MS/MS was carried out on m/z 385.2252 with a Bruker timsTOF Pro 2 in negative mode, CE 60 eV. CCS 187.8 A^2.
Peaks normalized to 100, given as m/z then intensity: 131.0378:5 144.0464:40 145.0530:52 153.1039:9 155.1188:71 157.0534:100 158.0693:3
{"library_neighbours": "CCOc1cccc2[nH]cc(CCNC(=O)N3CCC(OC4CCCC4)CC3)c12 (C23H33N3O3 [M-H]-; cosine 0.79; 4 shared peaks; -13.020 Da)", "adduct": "[M-H]-", "neutral_mass": "386.2318", "candidate_formulas": "C16H33F3N4OS (-0.6 ppm), C21H30N4O3 (+1.8 ppm), C13H34N6O5S (+3.5 ppm), C15H35FN4O4S (-9.9 ppm); 51 CHNOPSFCl formulas within 10 ppm", "formula": "C21H30N4O3", "fragments": "155.1188 C8H15N2O-, 153.1039 C8H13N2O-, 144.0464 C9H6NO-", "smiles": "CCOc1cccc2[nH]cc(CCNC(=O)N3CCCC(CNC(C)=O)C3)c12"}
